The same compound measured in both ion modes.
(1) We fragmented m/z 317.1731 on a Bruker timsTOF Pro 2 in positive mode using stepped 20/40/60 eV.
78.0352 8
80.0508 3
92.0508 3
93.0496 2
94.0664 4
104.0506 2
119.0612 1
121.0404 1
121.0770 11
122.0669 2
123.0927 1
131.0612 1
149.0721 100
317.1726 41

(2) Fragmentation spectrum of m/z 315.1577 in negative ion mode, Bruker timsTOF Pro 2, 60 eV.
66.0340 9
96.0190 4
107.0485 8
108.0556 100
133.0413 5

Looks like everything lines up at 316.1658 from 317.1731 as [M+H]+; 316.1650 from 315.1577 as [M-H]- neutral.
Formula: C15H20N6O2
Fragments: from the [M-H]- precursor, 133.0413 C7H5N2O-; 108.0556 C5H6N3-; 96.0190 C3H2N3O-; 66.0340 C4H4N-
Smiles: CN(C)c1ncccc1C(=O)NCC1CCC(c2ncn[nH]2)O1
